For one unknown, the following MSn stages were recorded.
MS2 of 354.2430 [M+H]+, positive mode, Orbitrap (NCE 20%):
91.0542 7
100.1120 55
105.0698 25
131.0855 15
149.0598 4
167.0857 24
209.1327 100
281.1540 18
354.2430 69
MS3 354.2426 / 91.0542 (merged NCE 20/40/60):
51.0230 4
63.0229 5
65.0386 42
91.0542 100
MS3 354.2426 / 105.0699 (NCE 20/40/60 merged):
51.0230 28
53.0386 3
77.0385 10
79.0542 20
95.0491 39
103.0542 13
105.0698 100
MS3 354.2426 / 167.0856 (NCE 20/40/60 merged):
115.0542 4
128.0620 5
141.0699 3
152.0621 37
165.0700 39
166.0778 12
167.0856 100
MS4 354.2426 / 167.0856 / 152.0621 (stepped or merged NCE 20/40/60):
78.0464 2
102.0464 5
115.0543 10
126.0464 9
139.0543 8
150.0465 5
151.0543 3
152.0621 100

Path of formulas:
C23H32NO2+, minus C10H21NO2 gives C13H11+, minus CH3 gives C12H8+
Formula: C23H31NO2
Smiles: CCCC(C(=O)OCCN(CC)CC)(c1ccccc1)c1ccccc1
Name: proadifen
